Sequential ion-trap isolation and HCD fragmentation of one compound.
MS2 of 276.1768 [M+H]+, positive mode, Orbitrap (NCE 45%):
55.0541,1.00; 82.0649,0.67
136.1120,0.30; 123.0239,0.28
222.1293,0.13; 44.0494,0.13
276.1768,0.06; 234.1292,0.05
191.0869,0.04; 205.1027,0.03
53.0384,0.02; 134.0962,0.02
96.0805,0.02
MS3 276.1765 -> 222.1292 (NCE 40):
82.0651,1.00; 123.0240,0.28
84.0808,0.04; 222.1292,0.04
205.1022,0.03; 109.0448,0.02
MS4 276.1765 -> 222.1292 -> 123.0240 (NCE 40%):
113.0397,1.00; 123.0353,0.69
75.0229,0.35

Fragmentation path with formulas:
C17H23FNO+ -(C4H6)-> C13H17FNO+ -(C6H13N)-> C7H4FO+
{"formula": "C17H22FNO", "smiles": "O=C(CC1CCN(CC2CC2)CC1)c1ccc(F)cc1"}
